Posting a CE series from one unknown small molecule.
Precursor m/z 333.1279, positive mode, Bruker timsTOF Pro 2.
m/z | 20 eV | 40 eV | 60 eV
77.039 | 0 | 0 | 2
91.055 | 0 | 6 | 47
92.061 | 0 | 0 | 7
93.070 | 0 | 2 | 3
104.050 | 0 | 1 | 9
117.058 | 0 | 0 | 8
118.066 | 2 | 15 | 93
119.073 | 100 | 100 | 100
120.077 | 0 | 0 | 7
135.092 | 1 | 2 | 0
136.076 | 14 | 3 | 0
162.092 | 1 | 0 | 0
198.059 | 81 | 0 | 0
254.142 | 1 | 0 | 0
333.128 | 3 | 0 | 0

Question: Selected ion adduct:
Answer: [M+H]+
Question: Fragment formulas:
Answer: 198.059 C9H12NO2S+; 136.076 C8H10NO+; 119.073 C8H9N+; 118.066 C8H8N+; 91.055 C7H7+
Question: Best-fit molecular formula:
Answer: C17H20N2O3S
Question: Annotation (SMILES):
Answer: Cc1cccc(C(=O)NC(C)c2ccccc2NS(C)(=O)=O)c1
